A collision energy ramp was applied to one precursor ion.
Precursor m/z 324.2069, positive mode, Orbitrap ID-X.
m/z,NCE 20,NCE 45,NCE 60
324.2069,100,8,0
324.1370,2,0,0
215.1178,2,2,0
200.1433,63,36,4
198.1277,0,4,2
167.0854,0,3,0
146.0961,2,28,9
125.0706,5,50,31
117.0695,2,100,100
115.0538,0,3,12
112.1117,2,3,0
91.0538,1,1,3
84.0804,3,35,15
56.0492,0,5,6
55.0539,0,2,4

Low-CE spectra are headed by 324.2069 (C20H26N3O+); high-CE spectra are headed by 117.0695 (C9H9+).
Question: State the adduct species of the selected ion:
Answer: [M+H]+
Question: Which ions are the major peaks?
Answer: 200.1433 C14H18N+; 146.0961 C10H12N+; 125.0706 C6H9N2O+; 117.0695 C9H9+; 115.0538 C9H7+; 84.0804 C5H10N+
Question: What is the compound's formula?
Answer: C20H25N3O
Question: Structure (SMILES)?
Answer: CCc1cnc(OC2CCN(C3Cc4ccccc4C3)CC2)nc1
Question: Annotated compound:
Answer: 2-{[1-(2,3-dihydro-1H-inden-2-yl)piperidin-4-yl]oxy}-5-ethylpyrimidine
